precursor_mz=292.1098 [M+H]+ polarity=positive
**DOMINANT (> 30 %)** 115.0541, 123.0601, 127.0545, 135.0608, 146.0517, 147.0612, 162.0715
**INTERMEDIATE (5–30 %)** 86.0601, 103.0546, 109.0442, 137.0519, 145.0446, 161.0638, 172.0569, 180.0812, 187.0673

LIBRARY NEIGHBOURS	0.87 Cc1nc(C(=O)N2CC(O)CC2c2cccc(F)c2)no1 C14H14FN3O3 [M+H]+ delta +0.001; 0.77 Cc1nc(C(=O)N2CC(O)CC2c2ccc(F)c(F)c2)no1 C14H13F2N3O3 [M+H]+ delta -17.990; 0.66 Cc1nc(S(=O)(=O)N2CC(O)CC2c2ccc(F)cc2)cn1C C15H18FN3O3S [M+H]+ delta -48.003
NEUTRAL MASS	291.1019
FORMULA	C14H14FN3O3
FRAGMENTS	162.0715 C10H9FN+; 147.0612 C10H8F+; 146.0517 C10H7F+; 135.0608 C9H8F+; 127.0545 C10H7+
DIAGNOSTIC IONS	109.0442 = fluorobenzyl
SMILES	Cc1nc(C(=O)N2CC(O)CC2c2ccc(F)cc2)no1
INSTRUMENT	Bruker timsTOF Pro 2
COLLISION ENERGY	40 eV
CCS	162.2
